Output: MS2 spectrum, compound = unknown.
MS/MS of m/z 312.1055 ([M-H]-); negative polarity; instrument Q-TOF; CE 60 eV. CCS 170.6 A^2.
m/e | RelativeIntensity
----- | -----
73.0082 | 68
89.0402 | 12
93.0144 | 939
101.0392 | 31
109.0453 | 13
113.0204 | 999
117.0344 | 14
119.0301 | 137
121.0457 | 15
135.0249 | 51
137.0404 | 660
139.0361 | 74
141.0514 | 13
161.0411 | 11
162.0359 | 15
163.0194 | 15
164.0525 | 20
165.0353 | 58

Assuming [M-H]-, what neutral mass results? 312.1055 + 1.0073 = 313.1128 Da.
Mass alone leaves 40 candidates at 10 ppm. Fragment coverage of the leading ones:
C15H17F2NO4 +0.7 ppm, 100%
C11H16FN7OS +2.1 ppm, 100%
C16H13F2N5 -3.6 ppm, 98%
C11H13F2N7O2 +9.3 ppm, 100%
Tie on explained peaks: C15H17F2NO4 vs C11H13F2N7O2. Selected C15H17F2NO4 at +0.7 ppm, RDBE 7.
Product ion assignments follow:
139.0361 C8H5F2-, loss of C7H11NO4
119.0301 C8H4F-, loss of C7H12FNO4
113.0204 C6H3F2-, loss of C9H13NO4
93.0144 C6H2F-, loss of C9H14FNO4
73.0082 C6H-, loss of C9H15F2NO4
Formula C15H17F2NO4 - structure N1(C(=O)CCc2cc(F)ccc2F)CCOC(CC(=O)O)C1.
